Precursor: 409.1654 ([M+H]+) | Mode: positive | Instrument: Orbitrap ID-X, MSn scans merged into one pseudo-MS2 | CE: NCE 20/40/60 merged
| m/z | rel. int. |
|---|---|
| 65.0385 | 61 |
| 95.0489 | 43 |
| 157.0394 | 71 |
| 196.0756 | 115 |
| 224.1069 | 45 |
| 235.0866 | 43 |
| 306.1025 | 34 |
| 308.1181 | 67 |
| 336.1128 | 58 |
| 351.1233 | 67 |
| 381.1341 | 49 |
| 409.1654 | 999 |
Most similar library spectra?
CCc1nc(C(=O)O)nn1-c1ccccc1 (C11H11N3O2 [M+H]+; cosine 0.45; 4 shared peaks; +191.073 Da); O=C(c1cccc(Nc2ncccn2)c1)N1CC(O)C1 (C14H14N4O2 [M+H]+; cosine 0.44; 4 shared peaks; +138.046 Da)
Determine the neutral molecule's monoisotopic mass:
408.1586
Neutral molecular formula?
C25H20N4O2
Molecular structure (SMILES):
CCOc1ccc(-n2nc3c(=O)[nH]nc(-c4ccccc4)c3c2-c2ccccc2)cc1
